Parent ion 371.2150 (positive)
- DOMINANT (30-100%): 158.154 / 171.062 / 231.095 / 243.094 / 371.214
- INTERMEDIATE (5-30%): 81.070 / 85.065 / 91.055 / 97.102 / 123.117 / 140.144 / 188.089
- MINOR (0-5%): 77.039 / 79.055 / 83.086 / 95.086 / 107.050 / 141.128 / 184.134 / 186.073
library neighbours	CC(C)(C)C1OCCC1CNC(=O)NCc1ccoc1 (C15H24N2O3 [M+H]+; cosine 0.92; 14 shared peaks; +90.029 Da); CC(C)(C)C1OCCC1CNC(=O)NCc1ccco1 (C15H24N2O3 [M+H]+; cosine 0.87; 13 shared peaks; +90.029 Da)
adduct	[M+H]+
candidate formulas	C12H28F2N8OS (+0.6 ppm), C19H28F2N2O3 (+2.5 ppm), C20H35O2PS (-4.9 ppm), C17H36FO3PS (-8.0 ppm); 51 CHNOPSFCl formulas within 10 ppm
formula	C19H28F2N2O3
fragments	243.094 C11H13F2N2O2+, 231.095 C10H13F2N2O2+, 188.089 C9H12F2NO+, 171.062 C9H9F2O+, 158.154 C9H20NO+
diagnostic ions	91.055 = benzyl/tropylium
groups	urea; benzene ring
smiles	CC(C)(C)C1OCCC1CNC(=O)NCc1cccc(OCC(F)F)c1
instrument	Bruker timsTOF Pro 2
collision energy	20/40/60 eV combined
ccs	186.2
